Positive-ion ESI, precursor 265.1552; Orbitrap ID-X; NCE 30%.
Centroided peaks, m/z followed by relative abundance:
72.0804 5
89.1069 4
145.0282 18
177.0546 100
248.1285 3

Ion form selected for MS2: [M+H]+
Give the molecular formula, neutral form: C14H20N2O3
Substance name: Feruloylputrescine
Elucidated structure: C(CCN)CNC(=O)C=Cc1ccc(O)c(OC)c1
